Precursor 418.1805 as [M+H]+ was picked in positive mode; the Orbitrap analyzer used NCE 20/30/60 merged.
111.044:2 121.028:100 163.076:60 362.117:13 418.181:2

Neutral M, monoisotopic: 417.1722. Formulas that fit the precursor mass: C18H34ClF2NOS2 (-1.5 ppm), C21H27N3O4S (+2.4 ppm), C21H27F4NOS (-4.1 ppm); 66 CHNOPSFCl formulas within 5 ppm. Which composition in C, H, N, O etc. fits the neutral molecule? C21H27N3O4S. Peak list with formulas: 362.117 C17H20N3O4S+; 163.076 C10H11O2+; 121.028 C7H5O2+. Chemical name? autogramin-2. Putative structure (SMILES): C(C)(C)Oc1ccc(C(=O)Nc2nc3c(s2)CN(C(=O)OC(C)(C)C)CC3)cc1.
